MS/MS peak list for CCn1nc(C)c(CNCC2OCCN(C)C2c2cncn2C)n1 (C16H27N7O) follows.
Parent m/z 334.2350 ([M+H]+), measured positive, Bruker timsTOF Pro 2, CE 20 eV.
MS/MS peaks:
strong (>30%): 182.130 [C9H16N3O+]
medium (5-30%): 100.077 [C5H10NO+] 124.088 [C6H10N3+] 125.072 [C6H9N2O+] 153.114 [C7H13N4+] 334.235 [C16H28N7O+]
weak (<5%): 112.077 [C6H10NO+]
